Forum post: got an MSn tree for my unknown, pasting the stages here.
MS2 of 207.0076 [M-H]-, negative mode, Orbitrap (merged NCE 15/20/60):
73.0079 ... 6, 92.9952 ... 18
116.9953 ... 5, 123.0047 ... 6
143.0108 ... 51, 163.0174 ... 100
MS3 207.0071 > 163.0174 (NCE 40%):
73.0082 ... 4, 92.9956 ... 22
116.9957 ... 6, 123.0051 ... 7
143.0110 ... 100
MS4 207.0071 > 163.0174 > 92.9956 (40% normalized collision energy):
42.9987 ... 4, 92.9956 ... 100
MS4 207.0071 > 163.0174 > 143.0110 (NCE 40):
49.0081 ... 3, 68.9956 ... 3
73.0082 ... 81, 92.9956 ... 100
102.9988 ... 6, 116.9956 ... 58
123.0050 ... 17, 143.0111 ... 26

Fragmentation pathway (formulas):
C8H3F4O2- -(CO2)-> C7H3F4- -(FH)-> C7H2F3-
1. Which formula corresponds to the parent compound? C8H4F4O2
2. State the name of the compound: 2-Fluoro-6-(trifluoromethyl)benzoic acid
3. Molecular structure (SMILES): O=C(O)c1c(F)cccc1C(F)(F)F
